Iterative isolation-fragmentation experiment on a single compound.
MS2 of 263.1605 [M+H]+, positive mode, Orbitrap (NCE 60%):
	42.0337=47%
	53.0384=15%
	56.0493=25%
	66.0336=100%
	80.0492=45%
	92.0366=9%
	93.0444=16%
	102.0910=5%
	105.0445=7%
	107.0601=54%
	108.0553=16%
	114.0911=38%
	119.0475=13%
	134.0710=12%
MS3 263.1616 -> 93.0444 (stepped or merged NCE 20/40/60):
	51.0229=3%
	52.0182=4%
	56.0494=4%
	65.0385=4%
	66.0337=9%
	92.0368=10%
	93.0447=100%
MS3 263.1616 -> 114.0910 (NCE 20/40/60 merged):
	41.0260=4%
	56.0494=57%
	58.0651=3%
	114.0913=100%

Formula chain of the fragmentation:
C12H19N6O+ -(C6H7N5)-> C6H12NO+
- Suggest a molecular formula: C12H18N6O
- Putative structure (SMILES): CC1COCCN1Cc1cn(-c2cnn(C)c2)nn1
